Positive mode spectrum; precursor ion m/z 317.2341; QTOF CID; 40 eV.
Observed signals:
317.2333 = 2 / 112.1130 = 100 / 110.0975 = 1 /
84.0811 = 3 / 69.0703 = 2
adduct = [M+H]+
neutral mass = 316.2263
precursor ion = C18H29N4O+
fragments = 112.1130 C7H14N+
formula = C18H28N4O
rdbe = 7
smiles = O=C(c1cnn(CCN2CCCCC2)c1)N1CC2CCCC2C1
